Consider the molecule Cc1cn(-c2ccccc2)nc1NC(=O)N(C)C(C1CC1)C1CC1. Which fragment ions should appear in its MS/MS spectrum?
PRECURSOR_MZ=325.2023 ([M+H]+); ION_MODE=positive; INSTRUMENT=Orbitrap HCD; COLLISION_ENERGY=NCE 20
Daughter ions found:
[67.0544, 23] [C5H7+]
[93.0700, 5] [C7H9+]
[95.0859, 100] [C7H11+]
[200.0829, 3]
[231.1258, 6]
